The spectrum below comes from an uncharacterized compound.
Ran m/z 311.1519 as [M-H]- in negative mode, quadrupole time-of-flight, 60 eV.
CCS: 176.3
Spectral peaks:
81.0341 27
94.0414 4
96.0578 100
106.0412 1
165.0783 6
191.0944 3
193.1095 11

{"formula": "C17H20N4O2", "smiles": "C1CC(C(=O)Nc2ccnn2C)N(C(=O)Cc2ccccc2)C1"}
